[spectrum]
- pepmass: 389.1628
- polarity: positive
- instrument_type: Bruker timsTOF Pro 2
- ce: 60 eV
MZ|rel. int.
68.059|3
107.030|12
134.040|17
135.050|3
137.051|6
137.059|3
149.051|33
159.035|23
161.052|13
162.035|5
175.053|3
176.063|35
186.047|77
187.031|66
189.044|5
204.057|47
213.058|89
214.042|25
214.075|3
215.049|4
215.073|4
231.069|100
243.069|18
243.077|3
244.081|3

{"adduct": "[M+H]+", "formula": "C19H21FN4O4", "fragments": "243.069 C12H8FN4O+; 231.069 C11H8FN4O+; 215.073 C11H8FN4+; 214.042 C11H5FN3O+; 213.058 C11H6FN4+", "smiles": "O=c1c2cnn(-c3ccc(F)cc3)c2ncn1CC(O)COC1CCOCC1"}
